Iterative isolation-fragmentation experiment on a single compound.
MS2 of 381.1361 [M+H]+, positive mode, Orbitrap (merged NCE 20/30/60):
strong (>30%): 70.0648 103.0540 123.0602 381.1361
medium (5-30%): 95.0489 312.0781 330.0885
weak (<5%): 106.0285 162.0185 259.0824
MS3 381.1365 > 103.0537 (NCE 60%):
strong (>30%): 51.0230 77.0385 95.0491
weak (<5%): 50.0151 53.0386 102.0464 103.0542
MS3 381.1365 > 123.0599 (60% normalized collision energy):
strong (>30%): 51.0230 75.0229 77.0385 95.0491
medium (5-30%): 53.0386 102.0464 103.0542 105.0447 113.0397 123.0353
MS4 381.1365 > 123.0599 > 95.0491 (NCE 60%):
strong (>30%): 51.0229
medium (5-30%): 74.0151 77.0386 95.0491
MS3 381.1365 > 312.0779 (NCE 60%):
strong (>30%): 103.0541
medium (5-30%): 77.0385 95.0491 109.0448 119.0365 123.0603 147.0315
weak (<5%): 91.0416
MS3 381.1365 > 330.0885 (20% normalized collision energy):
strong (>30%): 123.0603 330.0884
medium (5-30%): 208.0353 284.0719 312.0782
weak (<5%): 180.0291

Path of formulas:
C20H18FN4O3+ -(C12H11FN4O3)-> C8H7+
C20H18FN4O3+ -(C12H10N4O3)-> C8H8F+
C20H18FN4O3+ -(C4H7N)-> C16H11FN3O3+
C20H18FN4O3+ -(CH6FN)-> C19H12N3O3+
FORMULA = C20H17FN4O3
SMILES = O=C1c2cc3nnn(CCc4cccc(F)c4)c(=O)c3cc2OCN1C1CC1
NAME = Tulrampator
